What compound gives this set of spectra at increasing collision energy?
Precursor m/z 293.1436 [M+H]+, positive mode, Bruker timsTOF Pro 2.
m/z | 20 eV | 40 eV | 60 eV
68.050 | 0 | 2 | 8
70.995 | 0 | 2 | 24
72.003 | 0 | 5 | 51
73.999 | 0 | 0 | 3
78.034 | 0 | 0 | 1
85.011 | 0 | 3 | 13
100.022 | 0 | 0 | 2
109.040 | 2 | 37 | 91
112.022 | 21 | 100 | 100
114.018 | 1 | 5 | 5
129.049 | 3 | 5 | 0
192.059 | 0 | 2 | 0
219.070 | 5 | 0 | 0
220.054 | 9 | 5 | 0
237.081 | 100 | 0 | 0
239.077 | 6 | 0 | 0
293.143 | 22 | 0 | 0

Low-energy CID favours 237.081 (C10H13N4OS+), whereas high-energy CID favours 112.022 (C5H6NS+).
{"fragments": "237.081 C10H13N4OS+, 112.022 C5H6NS+, 109.040 C5H5N2O+", "formula": "C14H20N4OS", "smiles": "Cc1csc(CNC(=O)c2cc(C)n(C(C)(C)C)n2)n1"}
